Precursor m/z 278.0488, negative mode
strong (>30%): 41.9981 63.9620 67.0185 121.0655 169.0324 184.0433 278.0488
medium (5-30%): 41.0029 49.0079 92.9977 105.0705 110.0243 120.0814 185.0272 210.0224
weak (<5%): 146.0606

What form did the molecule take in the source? [M-H]-
Mass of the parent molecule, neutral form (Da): 279.0565
What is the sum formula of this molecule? C13H13NO4S
Formula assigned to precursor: C13H12NO4S-
Major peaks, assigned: 169.0324 C8H9O2S-; 67.0185 C4H3O-; 41.9981 CNO-
Which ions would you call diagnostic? 41.9981 = cyanate
Assigned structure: Cc1ccc(S(=O)(=O)NC(=O)c2ccco2)cc1C
MS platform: Orbitrap ID-X
Collision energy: NCE 45%
